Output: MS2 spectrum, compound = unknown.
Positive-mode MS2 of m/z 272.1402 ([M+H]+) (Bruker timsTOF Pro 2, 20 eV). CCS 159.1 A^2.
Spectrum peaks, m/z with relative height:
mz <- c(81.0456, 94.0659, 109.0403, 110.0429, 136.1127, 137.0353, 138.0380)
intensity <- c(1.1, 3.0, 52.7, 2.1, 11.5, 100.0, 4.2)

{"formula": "C15H17N3O2", "smiles": "CC(C)N(C(=O)Cn1ncccc1=O)c1ccccc1"}
